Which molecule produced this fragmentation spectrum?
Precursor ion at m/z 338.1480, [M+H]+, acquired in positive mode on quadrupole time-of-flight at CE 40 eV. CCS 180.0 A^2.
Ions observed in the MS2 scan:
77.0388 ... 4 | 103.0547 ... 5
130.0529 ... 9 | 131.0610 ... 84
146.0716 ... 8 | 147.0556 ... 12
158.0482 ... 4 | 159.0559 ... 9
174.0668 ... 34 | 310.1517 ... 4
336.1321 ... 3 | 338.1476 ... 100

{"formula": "C17H18F3N3O", "groups": "amide; benzene ring; trifluoromethyl", "smiles": "O=C(NCC1CCCC(C(F)(F)F)C1)c1cnnc2ccccc12", "name": "N-{[3-(trifluoromethyl)cyclohexyl]methyl}cinnoline-4-carboxamide"}
